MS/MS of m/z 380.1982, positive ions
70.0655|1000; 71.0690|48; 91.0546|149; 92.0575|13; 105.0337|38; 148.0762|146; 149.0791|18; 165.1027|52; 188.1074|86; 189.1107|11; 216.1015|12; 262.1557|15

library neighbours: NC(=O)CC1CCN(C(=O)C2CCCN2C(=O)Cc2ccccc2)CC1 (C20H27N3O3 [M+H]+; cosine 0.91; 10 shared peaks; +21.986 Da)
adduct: [M+H]+
formula: C22H25N3O3
fragments: 148.0762 C9H10NO+, 91.0546 C7H7+, 70.0655 C4H8N+
smiles: C1CCC(C(=O)NCCNC(=O)c2ccccc2)N1C(=O)Cc1ccccc1
name: N-(2-{[1-(2-phenylacetyl)pyrrolidin-2-yl]formamido}ethyl)benzamide
instrument: Bruker timsTOF Pro 2
collision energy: 40 eV
ccs: 194.6
